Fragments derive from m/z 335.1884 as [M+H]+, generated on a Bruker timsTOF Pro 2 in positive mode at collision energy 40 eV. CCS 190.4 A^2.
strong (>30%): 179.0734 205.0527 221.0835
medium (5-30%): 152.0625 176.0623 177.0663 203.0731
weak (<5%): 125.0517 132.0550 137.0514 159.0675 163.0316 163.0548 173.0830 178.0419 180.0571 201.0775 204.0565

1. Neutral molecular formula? C17H23FN4O2
2. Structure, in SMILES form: C(=O)(CC(O)(CCC)CCC)Nc1ccc(-c2nc[nH]n2)cc1F
